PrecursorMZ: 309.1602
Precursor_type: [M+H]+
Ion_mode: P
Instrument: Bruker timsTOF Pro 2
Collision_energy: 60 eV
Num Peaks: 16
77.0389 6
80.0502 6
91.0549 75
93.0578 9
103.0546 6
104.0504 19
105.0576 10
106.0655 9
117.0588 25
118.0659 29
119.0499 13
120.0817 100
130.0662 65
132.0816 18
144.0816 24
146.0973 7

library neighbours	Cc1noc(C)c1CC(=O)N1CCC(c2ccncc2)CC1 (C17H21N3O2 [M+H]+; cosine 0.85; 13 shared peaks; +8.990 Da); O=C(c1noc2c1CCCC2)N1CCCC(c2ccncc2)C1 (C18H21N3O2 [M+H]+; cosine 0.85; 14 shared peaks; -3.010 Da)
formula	C19H20N2O2
precursor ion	C19H21N2O2+
diagnostic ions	91.0549 = benzyl/tropylium
rdbe	11
smiles	O=C(C1COc2ccccc21)N1CCCC(c2ccncc2)C1
